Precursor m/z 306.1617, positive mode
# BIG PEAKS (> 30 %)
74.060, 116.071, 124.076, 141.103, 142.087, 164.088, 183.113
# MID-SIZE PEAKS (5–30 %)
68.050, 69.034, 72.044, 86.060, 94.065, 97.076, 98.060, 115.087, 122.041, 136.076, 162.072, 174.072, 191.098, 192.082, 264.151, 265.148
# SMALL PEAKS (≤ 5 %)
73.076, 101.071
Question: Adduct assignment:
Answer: [M+H]+
Question: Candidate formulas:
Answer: C16H20FN3O2 (+1.5 ppm), C14H25FNO3P (-3.9 ppm), C19H19N3O (+5.3 ppm), C11H23N5O3S (+7.4 ppm), C14H19F4N3 (+9.5 ppm); 20 CHNOPSFCl formulas within 10 ppm
Question: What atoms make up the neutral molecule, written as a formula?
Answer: C16H20FN3O2
Question: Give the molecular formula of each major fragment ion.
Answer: 183.113 C9H15N2O2+; 164.088 C10H11FN+; 141.103 C7H13N2O+; 124.076 C7H10NO+; 74.060 C3H8NO+
Question: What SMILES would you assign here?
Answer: CC(=O)N1CC(NC(=O)C2CCN(c3ccccc3F)C2)C1
Question: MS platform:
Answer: Bruker timsTOF Pro 2
Question: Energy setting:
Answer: 40 eV
Question: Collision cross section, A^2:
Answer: 161.0
